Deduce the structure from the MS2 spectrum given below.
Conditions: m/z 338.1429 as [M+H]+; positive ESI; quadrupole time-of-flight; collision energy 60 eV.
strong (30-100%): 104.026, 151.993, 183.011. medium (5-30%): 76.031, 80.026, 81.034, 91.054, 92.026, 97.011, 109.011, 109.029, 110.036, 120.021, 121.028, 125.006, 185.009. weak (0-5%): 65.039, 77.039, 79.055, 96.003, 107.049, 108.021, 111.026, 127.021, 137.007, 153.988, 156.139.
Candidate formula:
C17H23NO4S
SMILES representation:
CS(=O)(=O)c1ccccc1C(=O)N1CCC(C2CCOC2)CC1
What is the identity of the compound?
1-(2-methanesulfonylbenzoyl)-4-(oxolan-3-yl)piperidine
